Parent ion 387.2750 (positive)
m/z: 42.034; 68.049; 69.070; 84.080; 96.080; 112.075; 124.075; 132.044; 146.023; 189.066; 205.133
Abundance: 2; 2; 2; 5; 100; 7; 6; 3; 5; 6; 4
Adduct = [M+H]+
Formula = C22H34N4O2
Fragments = 205.133 C12H17N2O+; 189.066 C10H9N2O2+; 146.023 C8H4NO2+; 132.044 C8H6NO+; 124.075 C7H10NO+; 112.075 C6H10NO+; 96.080 C6H10N+; 84.080 C5H10N+
Smiles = CCN(CC)C(=O)c1cccc(NC(=O)CN2CCCC(N3CCCC3)C2)c1
Instrument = Orbitrap ID-X
Collision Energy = NCE 60
